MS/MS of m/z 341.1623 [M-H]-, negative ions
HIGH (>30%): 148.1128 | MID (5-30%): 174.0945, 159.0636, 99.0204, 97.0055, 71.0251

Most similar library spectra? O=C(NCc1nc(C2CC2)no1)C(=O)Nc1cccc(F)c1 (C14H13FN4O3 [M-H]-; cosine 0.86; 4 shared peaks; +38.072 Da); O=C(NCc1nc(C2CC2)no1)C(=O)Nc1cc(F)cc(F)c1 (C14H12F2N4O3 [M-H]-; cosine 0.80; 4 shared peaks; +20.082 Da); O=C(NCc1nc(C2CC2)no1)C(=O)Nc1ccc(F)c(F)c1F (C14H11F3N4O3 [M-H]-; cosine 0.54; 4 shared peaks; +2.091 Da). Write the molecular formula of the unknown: C18H22N4O3. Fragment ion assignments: 148.1128 C10H14N-, 99.0204 C3H3N2O2-, 71.0251 C2H3N2O-. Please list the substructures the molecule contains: amide, benzene ring. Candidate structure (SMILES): Cc1cccc(C(C)C)c1NC(=O)C(=O)NCc1nc(C2CC2)no1. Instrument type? Bruker timsTOF Pro 2. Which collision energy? 40 eV. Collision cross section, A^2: 191.4.
